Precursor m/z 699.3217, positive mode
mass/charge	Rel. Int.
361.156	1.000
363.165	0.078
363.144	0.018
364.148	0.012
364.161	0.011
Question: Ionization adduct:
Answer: [2M+Na]+
Question: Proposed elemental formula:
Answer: C17H26N2O3S
Question: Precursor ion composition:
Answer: C34H52N4NaO6S2+
Question: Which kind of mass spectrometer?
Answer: Bruker timsTOF Pro 2
Question: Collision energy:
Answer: stepped 20/40/60 eV
Question: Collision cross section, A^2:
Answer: 259.7
